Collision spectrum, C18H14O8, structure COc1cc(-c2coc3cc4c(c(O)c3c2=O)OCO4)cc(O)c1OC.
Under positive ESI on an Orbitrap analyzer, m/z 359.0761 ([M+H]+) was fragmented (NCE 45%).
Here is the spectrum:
HIGH [over 30%]: [359.0755 [C18H15O8+]; 326.0420 [C17H10O7+]; 299.0550 [C16H11O6+]; 298.0471 [C16H10O6+]; 284.0318 [C15H8O6+]; 270.0522 [C15H10O5+]; 241.0495; 181.0130]
